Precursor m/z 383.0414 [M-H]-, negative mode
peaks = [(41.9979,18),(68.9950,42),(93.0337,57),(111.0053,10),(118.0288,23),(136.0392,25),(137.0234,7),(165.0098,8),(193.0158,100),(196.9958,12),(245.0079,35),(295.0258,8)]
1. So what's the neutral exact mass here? 384.0489
2. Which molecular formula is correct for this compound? C17H12ClF3N2O3
3. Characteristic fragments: 41.9979 = cyanate
4. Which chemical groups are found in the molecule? amide; phenol; alcohol; benzene ring; trifluoromethyl; aryl chloride
5. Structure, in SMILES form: c1cccc(C(=O)N2N=C(c3ccc(Cl)cc3)CC2(O)C(F)(F)F)c1O
6. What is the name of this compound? [3-(4-chlorophenyl)-5-hydroxy-5-(trifluoromethyl)-4H-pyrazol-1-yl]-(2-hydroxyphenyl)methanone
7. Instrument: Orbitrap ID-X
8. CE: NCE 60%
